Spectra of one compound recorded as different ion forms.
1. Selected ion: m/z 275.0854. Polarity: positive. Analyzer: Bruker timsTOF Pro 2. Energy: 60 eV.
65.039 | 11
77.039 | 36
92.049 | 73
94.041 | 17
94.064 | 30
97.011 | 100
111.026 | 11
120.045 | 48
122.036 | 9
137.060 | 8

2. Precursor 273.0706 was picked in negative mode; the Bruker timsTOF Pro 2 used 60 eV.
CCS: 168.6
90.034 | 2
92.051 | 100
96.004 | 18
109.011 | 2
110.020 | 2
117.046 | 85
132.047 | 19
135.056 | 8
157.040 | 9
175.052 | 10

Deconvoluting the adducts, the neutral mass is 274.0781 from 275.0854 as [M+H]+, 274.0779 from 273.0706 as [M-H]-.
FORMULA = C14H14N2O2S
FRAGMENTS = from the [M+H]+ precursor, 120.045 C7H6NO+; 97.011 C5H5S+; 94.064 C6H8N+; 92.049 C6H6N+; 77.039 C6H5+
SMILES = c1(CCC(=O)Nc2ccc(C(N)=O)cc2)ccsc1
